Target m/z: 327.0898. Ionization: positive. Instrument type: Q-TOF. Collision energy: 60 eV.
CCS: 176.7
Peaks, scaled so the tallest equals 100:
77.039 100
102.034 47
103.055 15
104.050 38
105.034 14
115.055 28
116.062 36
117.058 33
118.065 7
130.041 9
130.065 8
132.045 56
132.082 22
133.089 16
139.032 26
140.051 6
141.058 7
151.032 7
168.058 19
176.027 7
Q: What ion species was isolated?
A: [M+H]+
Q: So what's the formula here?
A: C18H15ClN2O2
Q: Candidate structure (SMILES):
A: O=C(Cc1noc2ccccc12)N1CCc2c(Cl)cccc2C1
Q: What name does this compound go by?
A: 2-(1,2-benzoxazol-3-yl)-1-(5-chloro-1,2,3,4-tetrahydroisoquinolin-2-yl)ethan-1-one
